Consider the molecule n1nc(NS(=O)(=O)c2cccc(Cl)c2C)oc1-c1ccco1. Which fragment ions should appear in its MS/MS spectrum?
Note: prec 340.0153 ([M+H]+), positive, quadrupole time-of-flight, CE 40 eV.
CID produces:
m/e       Intensity label
=============================
89.0398   84        C7H5+
96.0209   42
99.0000   43
108.0321  64
125.0157  1000      C7H6Cl+
151.0381  142
CCS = 171.7
